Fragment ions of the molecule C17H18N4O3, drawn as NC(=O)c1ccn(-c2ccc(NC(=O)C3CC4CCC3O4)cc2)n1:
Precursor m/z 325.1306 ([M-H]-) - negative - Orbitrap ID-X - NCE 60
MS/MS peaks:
strong (>30%): 201.0774 [C10H9N4O-] 157.0638 [C9H7N3-] 158.0717 [C9H8N3-]
medium (5-30%): 41.9980 [CNO-] 184.0508 [C10H6N3O-] 109.0277 [C4H3N3O-] 184.0190 131.0607 50.0032 [C3N-]
